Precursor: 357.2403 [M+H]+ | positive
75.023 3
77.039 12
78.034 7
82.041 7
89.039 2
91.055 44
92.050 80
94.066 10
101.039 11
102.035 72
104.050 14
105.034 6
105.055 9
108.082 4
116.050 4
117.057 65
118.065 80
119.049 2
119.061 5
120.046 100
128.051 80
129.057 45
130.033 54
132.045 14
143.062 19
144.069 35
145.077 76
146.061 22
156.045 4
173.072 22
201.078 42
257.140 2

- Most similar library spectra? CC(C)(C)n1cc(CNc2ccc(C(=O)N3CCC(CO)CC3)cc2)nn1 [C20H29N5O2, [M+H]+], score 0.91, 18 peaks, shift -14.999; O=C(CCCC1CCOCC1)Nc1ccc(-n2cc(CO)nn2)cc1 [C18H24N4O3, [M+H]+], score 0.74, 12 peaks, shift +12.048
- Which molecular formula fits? C19H28N6O
- Putative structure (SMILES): CN1CCN(C(=O)c2ccc(NCc3cn(C(C)(C)C)nn3)cc2)CC1
- Which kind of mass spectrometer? Bruker timsTOF Pro 2
- Energy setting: 60 eV
- Collision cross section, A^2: 202.5
